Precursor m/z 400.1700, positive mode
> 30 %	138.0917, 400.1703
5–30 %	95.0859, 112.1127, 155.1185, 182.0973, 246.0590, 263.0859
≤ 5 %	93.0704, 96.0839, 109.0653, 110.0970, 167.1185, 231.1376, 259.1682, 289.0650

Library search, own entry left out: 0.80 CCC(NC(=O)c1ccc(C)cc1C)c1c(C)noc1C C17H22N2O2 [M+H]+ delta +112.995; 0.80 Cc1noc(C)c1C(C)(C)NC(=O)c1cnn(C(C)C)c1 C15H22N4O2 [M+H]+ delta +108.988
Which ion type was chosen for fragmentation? [M+H]+
Based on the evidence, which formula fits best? C21H25N3O3S
Fragment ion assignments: 246.0590 C13H12NO2S+, 138.0917 C8H12NO+, 112.1127 C7H14N+
Functional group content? aniline nitrogen; sulfonamide; urea; benzene ring; pyrrolidine
Resolved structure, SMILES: O=C(NCc1ccccc1NS(=O)(=O)c1ccccc1)N1CCCC12CCC2
MS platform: Bruker timsTOF Pro 2
Which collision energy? 20 eV
Collision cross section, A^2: 192.2
